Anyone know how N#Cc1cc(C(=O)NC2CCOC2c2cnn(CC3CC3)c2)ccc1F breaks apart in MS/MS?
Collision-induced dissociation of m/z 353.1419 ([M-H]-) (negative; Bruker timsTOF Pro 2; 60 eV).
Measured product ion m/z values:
120.026 35 C7H3FN-
100.019 100 C7H2N-
74.004 38 C5N-
